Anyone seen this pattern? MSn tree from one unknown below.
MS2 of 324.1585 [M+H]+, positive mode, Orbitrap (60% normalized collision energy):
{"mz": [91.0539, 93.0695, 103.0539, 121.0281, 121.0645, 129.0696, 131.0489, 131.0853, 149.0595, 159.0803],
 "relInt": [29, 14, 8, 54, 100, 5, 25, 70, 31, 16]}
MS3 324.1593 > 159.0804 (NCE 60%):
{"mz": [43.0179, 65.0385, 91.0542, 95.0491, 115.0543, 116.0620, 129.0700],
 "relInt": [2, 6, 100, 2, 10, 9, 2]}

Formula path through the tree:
C20H22NO3+ -(C9H11NO2)-> C11H11O+
Question: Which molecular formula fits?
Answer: C20H21NO3
Question: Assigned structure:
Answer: CCOc1ccccc1C(=O)NC(C)Cc1cc2ccccc2o1
Question: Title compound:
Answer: N-[1-(1-benzofuran-2-yl)propan-2-yl]-2-ethoxybenzamide
